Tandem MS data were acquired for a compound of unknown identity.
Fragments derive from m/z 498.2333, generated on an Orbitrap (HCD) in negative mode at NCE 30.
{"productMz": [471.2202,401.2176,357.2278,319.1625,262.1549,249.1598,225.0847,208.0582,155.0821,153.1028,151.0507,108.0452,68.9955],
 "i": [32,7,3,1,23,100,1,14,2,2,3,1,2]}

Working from [M-H]-: M = 498.2333 + 1.0073 = 499.2406 Da.
Elemental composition C23H32F3N5O4 (-0.1 ppm, RDBE 9), picked from 95 formulas within 5 ppm.
Fragment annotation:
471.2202 C22H30F3N4O4-, loss of hydrogen cyanide (CHN)
401.2176 C19H28F3N4O2-, loss of C4H3NO2
262.1549 C14H20N3O2-, loss of C9H11F3N2O2
249.1598 C14H21N2O2-, loss of C9H10F3N3O2
Fragment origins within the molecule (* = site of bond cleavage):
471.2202 *C(CC1CCNC1=O)NC(=O)C1C2C(CN1C(=O)C(NC(=O)C(F)(F)F)C(C)(C)C)C2(C)C
Name: Nirmatrelvir; Formula: C23H32F3N5O4; SMILES: C(#N)C(CC1CCNC1=O)NC(=O)C1C2C(CN1C(=O)C(NC(=O)C(F)(F)F)C(C)(C)C)C2(C)C
